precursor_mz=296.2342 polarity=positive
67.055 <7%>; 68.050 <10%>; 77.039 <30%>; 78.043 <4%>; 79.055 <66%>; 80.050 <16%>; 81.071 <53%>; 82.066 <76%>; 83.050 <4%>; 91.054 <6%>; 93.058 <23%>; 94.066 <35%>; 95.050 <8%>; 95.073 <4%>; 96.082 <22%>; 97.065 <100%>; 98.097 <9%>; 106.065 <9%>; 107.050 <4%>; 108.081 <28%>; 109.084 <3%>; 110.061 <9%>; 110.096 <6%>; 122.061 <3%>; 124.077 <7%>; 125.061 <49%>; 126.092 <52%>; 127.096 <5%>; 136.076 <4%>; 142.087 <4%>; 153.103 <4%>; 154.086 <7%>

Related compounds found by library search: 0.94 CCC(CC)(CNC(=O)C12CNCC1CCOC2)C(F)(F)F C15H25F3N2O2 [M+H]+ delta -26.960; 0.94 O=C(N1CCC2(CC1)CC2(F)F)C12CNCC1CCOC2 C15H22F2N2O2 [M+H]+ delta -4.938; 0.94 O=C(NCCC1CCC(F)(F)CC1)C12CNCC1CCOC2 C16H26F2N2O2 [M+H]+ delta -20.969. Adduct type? [M+H]+. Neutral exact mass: 295.2260. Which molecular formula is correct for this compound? C16H29N3O2. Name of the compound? rac-(3aR,7aR)-N-{[1-(dimethylamino)cyclopentyl]methyl}-octahydropyrano[3,4-c]pyrrole-3a-carboxamide. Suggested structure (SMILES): CN(C)C1(CNC(=O)C23CNCC2CCOC3)CCCC1. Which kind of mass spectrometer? Bruker timsTOF Pro 2. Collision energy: 60 eV.
